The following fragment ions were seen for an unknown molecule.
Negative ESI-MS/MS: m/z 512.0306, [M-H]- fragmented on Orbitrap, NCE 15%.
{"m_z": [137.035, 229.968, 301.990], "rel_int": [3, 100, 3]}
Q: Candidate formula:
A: C21H15ClF3N3O5S
Q: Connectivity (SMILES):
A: CCOC(=O)c1c(Nc2ccccc2C(F)(F)F)sc(C(=O)c2ccc(Cl)c([N+](=O)[O-])c2)c1N
